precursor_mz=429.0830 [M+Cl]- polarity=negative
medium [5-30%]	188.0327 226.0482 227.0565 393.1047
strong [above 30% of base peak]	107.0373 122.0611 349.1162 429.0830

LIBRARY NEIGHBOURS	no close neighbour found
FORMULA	C19H17F3N2O4
RDBE	11
SMILES	COc1ccc(N2CC(CNC(=O)c3cccc(C(F)(F)F)c3)OC2=O)cc1
INSTRUMENT	Orbitrap ID-X, MSn scans merged into one pseudo-MS2
COLLISION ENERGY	stepped or merged NCE 15/20/40/60
